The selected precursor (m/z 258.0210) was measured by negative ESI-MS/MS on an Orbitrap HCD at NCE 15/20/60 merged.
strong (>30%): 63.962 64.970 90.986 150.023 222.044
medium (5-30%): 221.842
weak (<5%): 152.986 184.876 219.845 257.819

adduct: [M+Cl]-
formula: C7H13NO5S
smiles: O=C(O)CCS(=O)(=O)N1CCOCC1
